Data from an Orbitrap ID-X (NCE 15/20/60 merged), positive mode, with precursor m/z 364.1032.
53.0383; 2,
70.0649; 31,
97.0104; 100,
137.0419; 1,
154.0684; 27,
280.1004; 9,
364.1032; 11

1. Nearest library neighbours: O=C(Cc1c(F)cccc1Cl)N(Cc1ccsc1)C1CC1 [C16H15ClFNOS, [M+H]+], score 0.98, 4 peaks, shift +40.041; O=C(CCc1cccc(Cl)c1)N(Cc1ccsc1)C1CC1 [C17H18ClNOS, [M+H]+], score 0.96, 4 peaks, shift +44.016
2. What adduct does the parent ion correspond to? [M+H]+
3. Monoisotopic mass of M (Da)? 363.0963
4. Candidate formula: C18H21NO3S2
5. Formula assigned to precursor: C18H22NO3S2+
6. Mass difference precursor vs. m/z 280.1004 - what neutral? C4H4S
7. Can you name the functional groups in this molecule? amide; sulfone; benzene ring; thiophene
8. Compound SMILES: CS(=O)(=O)c1ccc(CCC(=O)N(Cc2ccsc2)C2CC2)cc1
